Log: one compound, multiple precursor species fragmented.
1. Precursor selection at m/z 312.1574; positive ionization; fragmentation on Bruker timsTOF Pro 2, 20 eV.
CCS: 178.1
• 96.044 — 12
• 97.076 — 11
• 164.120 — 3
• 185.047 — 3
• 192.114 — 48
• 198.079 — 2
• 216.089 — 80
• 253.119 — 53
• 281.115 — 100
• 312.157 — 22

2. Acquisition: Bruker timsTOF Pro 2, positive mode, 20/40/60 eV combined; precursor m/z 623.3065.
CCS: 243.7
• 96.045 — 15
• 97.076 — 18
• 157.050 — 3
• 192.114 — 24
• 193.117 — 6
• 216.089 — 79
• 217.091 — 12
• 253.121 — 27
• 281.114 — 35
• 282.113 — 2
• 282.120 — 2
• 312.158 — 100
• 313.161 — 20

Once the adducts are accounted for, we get 311.1501 from 312.1574 as [M+H]+; 311.1496 from 623.3065 as [2M+H]+.
FORMULA: C15H17N7O
FRAGMENTS: from the [2M+H]+ precursor, 312.158 C15H18N7O+; 281.114 C14H13N6O+; 216.089 C10H10N5O+; 192.114 C10H14N3O+; 97.076 C5H9N2+
SMILES: Cc1c(C2C(Nc3ccc(C#N)nn3)CC(=O)N2C)cnn1C
